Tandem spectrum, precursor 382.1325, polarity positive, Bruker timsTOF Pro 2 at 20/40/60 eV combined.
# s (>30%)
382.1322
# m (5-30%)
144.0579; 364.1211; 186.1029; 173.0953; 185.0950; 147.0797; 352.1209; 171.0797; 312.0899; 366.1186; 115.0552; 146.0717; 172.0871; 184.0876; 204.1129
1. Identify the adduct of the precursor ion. [M+H]+
2. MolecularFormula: C21H20ClN3O2
3. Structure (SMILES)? O=C(Nc1ccc2[nH]c(C3CCCO3)nc2c1)C1CC1c1ccccc1Cl
